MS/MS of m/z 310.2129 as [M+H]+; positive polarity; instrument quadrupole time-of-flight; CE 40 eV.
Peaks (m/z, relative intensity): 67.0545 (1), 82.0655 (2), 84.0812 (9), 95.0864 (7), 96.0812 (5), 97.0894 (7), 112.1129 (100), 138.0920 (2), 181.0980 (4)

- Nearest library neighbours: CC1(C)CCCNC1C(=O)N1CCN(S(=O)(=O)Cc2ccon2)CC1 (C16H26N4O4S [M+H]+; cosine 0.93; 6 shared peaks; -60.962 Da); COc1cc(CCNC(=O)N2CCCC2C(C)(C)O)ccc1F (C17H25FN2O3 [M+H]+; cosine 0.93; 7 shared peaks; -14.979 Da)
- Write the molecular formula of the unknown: C16H27N3O3
- Report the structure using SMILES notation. C1CC(C(C)(C)O)N(C(=O)NCCCc2c(C)noc2C)C1
- Identified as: N-[3-(3,5-dimethyl-1,2-oxazol-4-yl)propyl]-2-(2-hydroxypropan-2-yl)pyrrolidine-1-carboxamide
